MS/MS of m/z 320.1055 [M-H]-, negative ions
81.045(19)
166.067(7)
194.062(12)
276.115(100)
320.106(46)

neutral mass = 321.1125
candidate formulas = C15H16FN3O4 (+0.9 ppm), C16H12FN7 (-3.3 ppm), C13H21FNO5P (-4.2 ppm); 27 CHNOPSFCl formulas within 5 ppm
formula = C15H16FN3O4
fragments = 276.115 C14H15FN3O2-, 194.062 C10H9FNO2-, 166.067 C9H9FNO-, 81.045 C4H5N2-
neutral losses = CO2 (carbon dioxide) to 276.115
groups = carboxylic acid, amide, methoxy, benzene ring, pyrazole, aryl fluoride
smiles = COc1ccc(C(C)NC(=O)c2c(C(=O)O)cnn2C)cc1F
instrument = Orbitrap ID-X
collision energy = NCE 20%
